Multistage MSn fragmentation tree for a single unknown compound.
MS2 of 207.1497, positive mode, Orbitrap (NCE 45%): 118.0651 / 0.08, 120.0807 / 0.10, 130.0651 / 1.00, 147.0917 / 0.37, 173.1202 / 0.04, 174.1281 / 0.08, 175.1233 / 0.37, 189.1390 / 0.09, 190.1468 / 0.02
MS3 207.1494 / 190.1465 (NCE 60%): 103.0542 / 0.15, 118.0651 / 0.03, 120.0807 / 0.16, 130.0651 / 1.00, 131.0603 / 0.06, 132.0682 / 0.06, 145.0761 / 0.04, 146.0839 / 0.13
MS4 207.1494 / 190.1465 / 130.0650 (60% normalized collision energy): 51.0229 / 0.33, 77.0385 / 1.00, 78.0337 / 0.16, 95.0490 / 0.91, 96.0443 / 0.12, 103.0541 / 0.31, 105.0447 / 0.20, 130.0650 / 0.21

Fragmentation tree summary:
C12H19N2O+, minus HO gives C12H18N2+, minus C3H10N gives C9H8N+
Question: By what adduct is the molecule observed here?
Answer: [M+H]+
Question: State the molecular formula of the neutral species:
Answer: C12H18N2O
Question: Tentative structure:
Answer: CCCCc1ccc(N=CNO)c(C)c1
